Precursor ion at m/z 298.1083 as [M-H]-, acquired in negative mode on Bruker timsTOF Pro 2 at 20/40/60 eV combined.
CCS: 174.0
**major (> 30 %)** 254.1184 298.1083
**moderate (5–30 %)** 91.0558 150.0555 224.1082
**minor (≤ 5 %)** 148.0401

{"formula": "C17H17NO4", "smiles": "COc1ccc(C(=O)NCCc2cccc(C(=O)O)c2)cc1"}
